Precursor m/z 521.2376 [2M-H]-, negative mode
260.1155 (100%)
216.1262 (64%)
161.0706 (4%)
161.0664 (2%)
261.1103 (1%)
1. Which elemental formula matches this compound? C12H15N5O2
2. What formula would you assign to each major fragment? 260.1155 C12H14N5O2-, 216.1262 C11H14N5-
3. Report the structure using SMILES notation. Cc1nc2ccc(N3CCCC(C(=O)O)C3)nn2n1
4. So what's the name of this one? 1-{2-methyl-[1,2,4]triazolo[1,5-b]pyridazin-6-yl}piperidine-3-carboxylic acid
5. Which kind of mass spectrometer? Bruker timsTOF Pro 2
6. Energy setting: 20/40/60 eV combined
7. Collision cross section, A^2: 225.0
